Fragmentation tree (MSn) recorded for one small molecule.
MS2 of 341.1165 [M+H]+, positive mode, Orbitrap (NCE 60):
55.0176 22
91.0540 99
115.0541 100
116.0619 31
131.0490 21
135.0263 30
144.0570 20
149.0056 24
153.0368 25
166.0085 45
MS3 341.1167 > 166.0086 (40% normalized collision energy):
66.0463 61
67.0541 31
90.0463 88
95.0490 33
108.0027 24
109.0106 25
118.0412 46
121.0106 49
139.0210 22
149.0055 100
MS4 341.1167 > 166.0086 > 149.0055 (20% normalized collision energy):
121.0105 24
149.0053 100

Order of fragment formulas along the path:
C15H21N2O5S+ -(C7H15N2O3)-> C8H6O2S+ -(HO)-> C8H5OS+
FORMULA	C15H20N2O5S
SMILES	N1(S(=O)(=O)c2cc(C(=O)O)ccc2C(C)C)CCNC(=O)CC1
